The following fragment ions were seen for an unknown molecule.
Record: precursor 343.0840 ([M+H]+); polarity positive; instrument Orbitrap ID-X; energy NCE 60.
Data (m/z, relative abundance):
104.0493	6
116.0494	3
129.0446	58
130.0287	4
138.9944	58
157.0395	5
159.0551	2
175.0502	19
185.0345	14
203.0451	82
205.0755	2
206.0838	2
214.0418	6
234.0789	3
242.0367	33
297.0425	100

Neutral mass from [M+H]+: 343.0840 - 1.0073 = 342.0767 Da.
Formula: C18H15ClN2O3, -1.2 ppm, RDBE 12 (one of 48 candidates at 5 ppm).
Proposed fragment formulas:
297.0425 C16H10ClN2O2+, loss of ethanol (C2H6O)
203.0451 C10H7N2O3+, loss of C8H9Cl
185.0345 C10H5N2O2+, loss of C8H11ClO
175.0502 C9H7N2O2+, loss of C9H9ClO
157.0395 C9H5N2O+, loss of C9H11ClO2
138.9944 C7H4ClO+, loss of C11H12N2O2
129.0446 C8H5N2+, loss of C10H11ClO3
116.0494 C8H6N+, loss of C10H10ClNO3
Proposed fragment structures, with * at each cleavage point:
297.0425 *C(=O)c1c(N)c(C(=O)c2ccc(Cl)cc2)n2ccccc12
203.0451 *OC(=O)c1c(N)c(C(*)=O)n2ccccc12
185.0345 *C(=O)c1c(N)c(C(*)=O)n2ccccc12
175.0502 *OC(=O)c1c(N)c(*)n2ccccc12
Record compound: ethyl 2-amino-3-(4-chlorobenzoyl)-1-indolizinecarboxylate [C18H15ClN2O3] CCOC(=O)c1c(N)c(C(=O)c2ccc(Cl)cc2)n2ccccc12
